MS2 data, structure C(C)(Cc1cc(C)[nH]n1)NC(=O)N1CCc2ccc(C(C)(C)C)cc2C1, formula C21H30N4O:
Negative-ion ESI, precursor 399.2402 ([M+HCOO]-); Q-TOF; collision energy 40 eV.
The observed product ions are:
95.0615=218 [C5H7N2-] 138.1031=436 [C7H12N3-] 164.0830=1000 [C8H10N3O-] 353.2104=67
CCS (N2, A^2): 199.8
